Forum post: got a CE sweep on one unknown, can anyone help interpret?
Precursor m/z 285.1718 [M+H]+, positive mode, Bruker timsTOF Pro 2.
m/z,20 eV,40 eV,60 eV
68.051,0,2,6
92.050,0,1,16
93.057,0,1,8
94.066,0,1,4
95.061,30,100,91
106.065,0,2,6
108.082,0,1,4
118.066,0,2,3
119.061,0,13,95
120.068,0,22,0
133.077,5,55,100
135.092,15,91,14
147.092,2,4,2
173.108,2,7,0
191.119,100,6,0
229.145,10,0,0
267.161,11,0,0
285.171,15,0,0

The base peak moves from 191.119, C11H15N2O+, at the lowest energy to 133.077, C8H9N2+, at the highest.
- Neutral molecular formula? C16H20N4O
- What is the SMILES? Cc1c[nH]nc1CN1CC(C)C(=O)N(C)c2ccccc21
